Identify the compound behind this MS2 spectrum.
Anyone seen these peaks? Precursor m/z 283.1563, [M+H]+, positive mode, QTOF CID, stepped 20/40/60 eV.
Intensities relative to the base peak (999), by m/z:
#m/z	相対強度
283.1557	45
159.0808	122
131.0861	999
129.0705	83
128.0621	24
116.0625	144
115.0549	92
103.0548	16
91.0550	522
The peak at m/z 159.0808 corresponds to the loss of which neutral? C5H8N4
Give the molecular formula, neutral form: C16H18N4O
Predicted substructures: amide, benzene ring
Annotated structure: Cc1ccccc1C1(C(=O)N2CC(n3cncn3)C2)CC1
What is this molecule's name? 1-{1-[1-(2-methylphenyl)cyclopropanecarbonyl]azetidin-3-yl}-1H-1,2,4-triazole
